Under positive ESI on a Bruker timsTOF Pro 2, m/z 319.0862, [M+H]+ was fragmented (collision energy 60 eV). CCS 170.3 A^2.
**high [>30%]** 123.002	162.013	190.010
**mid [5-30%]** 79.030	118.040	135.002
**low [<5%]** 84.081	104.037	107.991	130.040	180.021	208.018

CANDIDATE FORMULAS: C14H14N4O3S (+0.8 ppm), C17H10F4N2 (+2.9 ppm), C12H21Cl2FO4 (-3.7 ppm), C15H15N2O4P (+6.2 ppm), C8H19ClN4O5S (+7.7 ppm); 74 CHNOPSFCl formulas within 10 ppm
FORMULA: C14H14N4O3S
PRECURSOR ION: C14H15N4O3S+
FRAGMENTS: 190.010 C8H4N3OS+, 162.013 C7H4N3S+, 135.002 C6H3N2S+, 123.002 C5H3N2S+, 79.030 C4H3N2+
DIAGNOSTIC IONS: 84.081 = tetrahydropyridinium (piperidine type)
SMILES: O=C(O)C1CCCCN1C(=O)c1csc(-c2ncccn2)n1
